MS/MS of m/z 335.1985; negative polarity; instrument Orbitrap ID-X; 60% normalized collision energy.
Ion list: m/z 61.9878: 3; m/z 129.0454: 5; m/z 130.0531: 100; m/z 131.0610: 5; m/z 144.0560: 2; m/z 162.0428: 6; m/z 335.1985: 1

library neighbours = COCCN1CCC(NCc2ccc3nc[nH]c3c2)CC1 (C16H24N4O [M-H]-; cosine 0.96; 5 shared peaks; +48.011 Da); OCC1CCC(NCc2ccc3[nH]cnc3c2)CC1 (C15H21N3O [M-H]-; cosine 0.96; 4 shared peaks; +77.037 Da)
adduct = [M-H]-
candidate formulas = C19H24N6 (-1.4 ppm), C16H33O5P (-2.3 ppm), C17H33ClO4 (-2.9 ppm); 12 CHNOPSFCl formulas within 5 ppm
formula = C19H24N6
fragments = 131.0610 C8H7N2-, 130.0531 C8H6N2-, 129.0454 C8H5N2-
smiles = CCc1cc(N2CCC(NCc3ccc4nc[nH]c4c3)CC2)ncn1
